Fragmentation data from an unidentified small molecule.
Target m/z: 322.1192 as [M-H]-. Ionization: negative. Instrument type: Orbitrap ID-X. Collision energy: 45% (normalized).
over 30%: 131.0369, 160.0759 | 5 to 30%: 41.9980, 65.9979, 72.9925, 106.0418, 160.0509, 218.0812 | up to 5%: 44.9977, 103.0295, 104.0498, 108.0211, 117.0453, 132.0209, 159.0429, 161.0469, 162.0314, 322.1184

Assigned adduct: [M-H]-. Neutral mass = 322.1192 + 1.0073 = 323.1265 Da.
Within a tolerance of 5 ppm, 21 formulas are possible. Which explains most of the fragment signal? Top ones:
C18H17N3O3 -1.6 ppm, 99%
C12H18N7O2P +1.6 ppm, 92%
C9H19FN7O3P -1.9 ppm, 95%
C11H14FN9O2 +3.2 ppm, 92%
C11H17N9OS -3.7 ppm, 92%
C18H17N3O3 was retained as the molecular formula: -1.6 ppm, RDBE 12, best fragment agreement.
Sub-formulas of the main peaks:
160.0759 C10H10NO-, loss of C8H6N2O2
160.0509 C8H6N3O-, loss of C10H10O2
131.0369 C8H5NO-, loss of C10H11N2O2
65.9979 C3NO-, loss of C15H16N2O2
41.9980 CNO-, loss of C17H16N2O2; cyanate
Conclusion: 2-(4-ETHOXYPHENYL)-N-[3-(PYRIDIN-3-YL)-1,2-OXAZOL-5-YL]ACETAMIDE, C18H17N3O3, c1ncccc1-c1cc(NC(=O)Cc2ccc(OCC)cc2)on1.
